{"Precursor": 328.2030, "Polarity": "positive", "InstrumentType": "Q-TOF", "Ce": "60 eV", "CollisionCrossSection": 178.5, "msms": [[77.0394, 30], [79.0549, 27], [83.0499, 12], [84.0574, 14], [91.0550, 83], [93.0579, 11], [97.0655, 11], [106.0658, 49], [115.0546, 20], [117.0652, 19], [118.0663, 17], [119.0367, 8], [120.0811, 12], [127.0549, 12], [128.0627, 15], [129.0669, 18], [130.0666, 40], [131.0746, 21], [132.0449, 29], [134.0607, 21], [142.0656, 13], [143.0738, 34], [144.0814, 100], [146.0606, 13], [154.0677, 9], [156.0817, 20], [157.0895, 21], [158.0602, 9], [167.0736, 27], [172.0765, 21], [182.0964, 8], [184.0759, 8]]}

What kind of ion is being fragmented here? [M+H]+. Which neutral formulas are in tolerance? C11H27ClFN7O (+2.3 ppm), C19H25N3O2 (+3.2 ppm), C9H23F2N9O2 (+4.4 ppm); 27 CHNOPSFCl formulas within 10 ppm. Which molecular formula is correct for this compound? C19H25N3O2. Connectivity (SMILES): c1cc(Cn2nc(C)cc2C)cc(NC(=O)C2(COC)CCC2)c1.
